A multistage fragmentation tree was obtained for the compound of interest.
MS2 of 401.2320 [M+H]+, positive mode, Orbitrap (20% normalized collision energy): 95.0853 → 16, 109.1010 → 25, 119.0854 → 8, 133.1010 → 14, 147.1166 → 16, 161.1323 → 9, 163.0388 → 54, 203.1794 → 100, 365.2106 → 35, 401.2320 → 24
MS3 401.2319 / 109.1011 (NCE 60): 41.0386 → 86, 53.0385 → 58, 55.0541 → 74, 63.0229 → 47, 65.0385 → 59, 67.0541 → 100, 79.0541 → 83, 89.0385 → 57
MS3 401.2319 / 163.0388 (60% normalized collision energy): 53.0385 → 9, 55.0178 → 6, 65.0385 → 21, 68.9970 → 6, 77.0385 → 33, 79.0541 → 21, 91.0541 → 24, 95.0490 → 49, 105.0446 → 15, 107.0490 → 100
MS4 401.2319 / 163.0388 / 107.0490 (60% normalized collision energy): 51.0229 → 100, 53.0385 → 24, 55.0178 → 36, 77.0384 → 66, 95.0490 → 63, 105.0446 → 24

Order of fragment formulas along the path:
C24H33O5+, minus C16H20O5 gives C8H13+
C24H33O5+, minus C15H26O2 gives C9H7O3+, minus C2O2 gives C7H7O+
Formula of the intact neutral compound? C24H32O5. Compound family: Coumarins and derivatives. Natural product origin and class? Shikimates and Phenylpropanoids > Coumarins. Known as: 7-[(2,6-dihydroxy-2,5,5,8a-tetramethyl-3,4,4a,6,7,8-hexahydro-1H-naphthalen-1-yl)methoxy]chromen-2-one. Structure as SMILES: CC1(O)CCC2C(C)(C)C(O)CCC2(C)C1COc1ccc2ccc(=O)oc2c1. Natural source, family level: Apiaceae.
